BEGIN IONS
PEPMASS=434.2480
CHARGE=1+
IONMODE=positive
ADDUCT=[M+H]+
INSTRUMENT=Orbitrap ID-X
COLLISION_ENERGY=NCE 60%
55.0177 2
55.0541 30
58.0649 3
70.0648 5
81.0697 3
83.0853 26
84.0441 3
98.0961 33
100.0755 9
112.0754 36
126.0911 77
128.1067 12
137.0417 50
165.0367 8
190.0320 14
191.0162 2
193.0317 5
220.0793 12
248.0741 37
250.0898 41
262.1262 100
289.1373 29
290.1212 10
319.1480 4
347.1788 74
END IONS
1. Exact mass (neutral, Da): 433.2399
2. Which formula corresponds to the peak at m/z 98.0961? C6H12N+
3. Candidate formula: C23H35N3O3S
4. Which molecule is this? 2-(AZEPANE-1-CARBONYL)-N-[3-(MORPHOLIN-4-YL)PROPYL]-4,5,6,7-TETRAHYDRO-1-BENZOTHIOPHENE-5-CARBOXAMIDE
5. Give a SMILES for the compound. O=C(NCCCN1CCOCC1)C1CCc2sc(C(=O)N3CCCCCC3)cc2C1
